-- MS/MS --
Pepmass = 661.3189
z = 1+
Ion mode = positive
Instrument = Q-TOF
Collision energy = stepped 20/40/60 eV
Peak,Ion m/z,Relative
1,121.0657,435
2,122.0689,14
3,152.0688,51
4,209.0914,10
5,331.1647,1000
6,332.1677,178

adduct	[2M+H]+
formula	C16H21F3N2O2
fragments	152.0688 C6H9F3N+
smiles	COc1cccc(CNC2CCC(C(F)(F)F)N(C(C)=O)C2)c1
name	1-(5-{[(3-methoxyphenyl)methyl]amino}-2-(trifluoromethyl)piperidin-1-yl)ethan-1-one
